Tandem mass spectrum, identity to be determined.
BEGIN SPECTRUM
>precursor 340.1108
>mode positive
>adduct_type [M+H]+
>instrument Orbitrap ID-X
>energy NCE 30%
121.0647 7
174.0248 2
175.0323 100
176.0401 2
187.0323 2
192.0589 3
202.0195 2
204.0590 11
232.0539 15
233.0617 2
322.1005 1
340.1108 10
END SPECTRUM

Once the [M+H]+ adduct is accounted for, M = 340.1108 - 1.0073 = 339.1035 Da.
Note: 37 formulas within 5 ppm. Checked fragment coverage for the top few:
C16H19FNO4P -0.1 ppm, 100%
C10H13N9O5 -1.3 ppm, 100%
C18H17N3O2S -1.8 ppm, 100%
C12H16F3N3O5 -2.0 ppm, 100%
C10H13N9O5 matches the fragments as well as C18H17N3O2S; still, the formula is C18H17N3O2S (-1.8 ppm, RDBE 12).
My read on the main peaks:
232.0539 C11H10N3OS+, loss of C7H8O
204.0590 C10H10N3S+, loss of C8H8O2
175.0323 C9H7N2S+, loss of C9H11NO2
121.0647 C8H9O+, loss of C10H9N3OS
Substructure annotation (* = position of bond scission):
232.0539 *CC(=O)NCc1nccnc1-c1ccsc1
175.0323 *Cc1nccnc1-c1ccsc1
121.0647 *COc1ccccc1C
Correct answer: Cc1ccccc1OCC(=O)NCc1nccnc1-c1ccsc1 with formula C18H17N3O2S
